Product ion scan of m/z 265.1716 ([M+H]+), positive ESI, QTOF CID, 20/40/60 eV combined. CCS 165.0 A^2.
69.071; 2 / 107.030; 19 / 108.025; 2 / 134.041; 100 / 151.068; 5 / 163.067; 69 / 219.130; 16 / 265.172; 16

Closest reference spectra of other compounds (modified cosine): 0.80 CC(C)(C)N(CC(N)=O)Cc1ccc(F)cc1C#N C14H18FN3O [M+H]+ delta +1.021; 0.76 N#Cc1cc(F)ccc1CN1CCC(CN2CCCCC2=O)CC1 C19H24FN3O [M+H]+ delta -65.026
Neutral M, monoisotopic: 264.1638
Which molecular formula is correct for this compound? C15H21FN2O
Observed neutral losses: C2H6O (ethanol) to 219.130
Groups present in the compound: secondary amine; nitrile; benzene ring; aryl fluoride
Assigned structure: C(C)(C)C(COCC)NCc1cc(C#N)ccc1F
